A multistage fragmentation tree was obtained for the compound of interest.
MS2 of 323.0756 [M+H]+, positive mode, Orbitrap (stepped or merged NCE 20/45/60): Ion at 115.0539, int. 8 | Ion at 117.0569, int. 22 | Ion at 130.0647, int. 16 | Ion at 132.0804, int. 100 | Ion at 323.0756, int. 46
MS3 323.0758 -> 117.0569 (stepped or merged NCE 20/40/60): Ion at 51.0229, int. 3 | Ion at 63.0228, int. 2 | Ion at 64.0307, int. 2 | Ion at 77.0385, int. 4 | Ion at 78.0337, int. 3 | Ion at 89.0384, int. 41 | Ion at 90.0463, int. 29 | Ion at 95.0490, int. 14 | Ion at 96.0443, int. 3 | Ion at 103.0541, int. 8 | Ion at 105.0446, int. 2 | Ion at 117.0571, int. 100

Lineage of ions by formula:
C16H14ClF2N2O+ -(C8H7ClF2NO)-> C8H7N+
1. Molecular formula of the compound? C16H13ClF2N2O
2. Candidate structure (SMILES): O=C(NC1CCc2ncccc2C1)c1cc(F)c(Cl)cc1F
